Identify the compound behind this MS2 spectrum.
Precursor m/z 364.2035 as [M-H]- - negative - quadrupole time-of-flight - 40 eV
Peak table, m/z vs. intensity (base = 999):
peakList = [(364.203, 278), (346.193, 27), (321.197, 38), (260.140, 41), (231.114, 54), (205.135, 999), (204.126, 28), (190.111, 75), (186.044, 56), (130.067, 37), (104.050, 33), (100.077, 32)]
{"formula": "C22H27N3O2", "smiles": "Cc1ccc(NC(=O)C2Cc3ccccc3CN2)cc1NC(=O)C(C)(C)C"}
